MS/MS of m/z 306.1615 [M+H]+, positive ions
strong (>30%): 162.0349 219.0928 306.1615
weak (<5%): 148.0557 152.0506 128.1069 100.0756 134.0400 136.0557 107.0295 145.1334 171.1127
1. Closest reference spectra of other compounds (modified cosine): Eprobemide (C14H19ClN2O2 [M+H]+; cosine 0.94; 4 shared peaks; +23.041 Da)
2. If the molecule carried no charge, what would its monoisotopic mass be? 305.1540
3. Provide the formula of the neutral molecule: C16H20FN3O2
4. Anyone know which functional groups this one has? amide; tertiary amine; benzene ring; indole; morpholine; aryl fluoride
5. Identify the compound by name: 5-fluoro-N-(3-morpholin-4-ylpropyl)-1H-indole-2-carboxamide
6. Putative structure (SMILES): O=C(NCCCN1CCOCC1)c1cc2cc(F)ccc2[nH]1
7. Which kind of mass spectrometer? Orbitrap ID-X
8. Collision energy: merged NCE 20/30/60
